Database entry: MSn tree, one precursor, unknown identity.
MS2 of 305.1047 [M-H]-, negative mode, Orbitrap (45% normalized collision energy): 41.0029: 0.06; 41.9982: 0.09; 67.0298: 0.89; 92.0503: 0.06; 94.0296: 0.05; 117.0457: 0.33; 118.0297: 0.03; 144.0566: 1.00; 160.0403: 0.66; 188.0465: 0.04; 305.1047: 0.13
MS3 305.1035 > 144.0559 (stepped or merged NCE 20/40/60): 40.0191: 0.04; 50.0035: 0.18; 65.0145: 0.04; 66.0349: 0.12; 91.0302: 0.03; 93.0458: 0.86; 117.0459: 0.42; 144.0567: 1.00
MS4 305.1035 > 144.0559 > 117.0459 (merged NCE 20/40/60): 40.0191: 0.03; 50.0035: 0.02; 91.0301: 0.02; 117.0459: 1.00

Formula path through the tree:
C17H13N4O2- -(C9H7NO2)-> C8H6N3- -(CHN)-> C7H5N2-
{"formula": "C17H14N4O2", "smiles": "CC(=O)c1cccc(NC(=O)c2ccc(-n3cccn3)nc2)c1"}
